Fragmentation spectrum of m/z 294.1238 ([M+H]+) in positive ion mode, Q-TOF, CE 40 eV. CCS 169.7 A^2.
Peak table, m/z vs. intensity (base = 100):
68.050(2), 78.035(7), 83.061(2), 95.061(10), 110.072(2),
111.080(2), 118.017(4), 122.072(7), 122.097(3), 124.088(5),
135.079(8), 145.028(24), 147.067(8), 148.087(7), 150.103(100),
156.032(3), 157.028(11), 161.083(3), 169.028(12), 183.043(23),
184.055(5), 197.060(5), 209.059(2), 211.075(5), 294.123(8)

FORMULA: C12H16ClN7
SMILES: CCc1nc2n(n1)CC(Nc1ncnc(N)c1Cl)CC2
